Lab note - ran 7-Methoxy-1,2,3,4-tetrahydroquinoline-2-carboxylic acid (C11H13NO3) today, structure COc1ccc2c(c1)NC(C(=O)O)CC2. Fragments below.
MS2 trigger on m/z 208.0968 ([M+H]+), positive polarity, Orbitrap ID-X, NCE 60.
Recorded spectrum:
MID-SIZE PEAKS at m/z 146.060 [C9H8NO+].
BIG PEAKS at m/z 136.076 [C8H10NO+] / 147.068 [C9H9NO+] / 162.091 [C10H12NO+] / 93.057 [C6H7N+] / 131.073 [C9H9N+] / 130.065 [C9H8N+] / 119.073 [C8H9N+].
